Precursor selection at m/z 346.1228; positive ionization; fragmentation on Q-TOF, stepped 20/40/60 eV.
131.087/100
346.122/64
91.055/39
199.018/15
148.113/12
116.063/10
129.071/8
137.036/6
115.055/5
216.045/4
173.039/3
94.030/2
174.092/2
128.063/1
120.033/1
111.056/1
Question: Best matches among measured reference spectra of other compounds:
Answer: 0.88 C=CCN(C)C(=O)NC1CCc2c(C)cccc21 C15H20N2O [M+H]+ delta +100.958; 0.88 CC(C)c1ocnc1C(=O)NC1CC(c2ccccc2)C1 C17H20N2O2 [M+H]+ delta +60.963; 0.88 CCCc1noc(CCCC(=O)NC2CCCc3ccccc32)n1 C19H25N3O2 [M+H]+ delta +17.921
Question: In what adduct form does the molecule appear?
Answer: [M+H]+
Question: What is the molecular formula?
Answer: C17H19N3O3S
Question: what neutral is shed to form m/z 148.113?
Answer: C7H6N2O3S
Question: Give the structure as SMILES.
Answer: c1(S(C)(=O)=O)ccnc(NC(=O)N2Cc3ccccc3C2CC)c1
Question: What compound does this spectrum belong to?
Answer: 1-ethyl-N-(4-methanesulfonylpyridin-2-yl)-2,3-dihydro-1H-isoindole-2-carboxamide
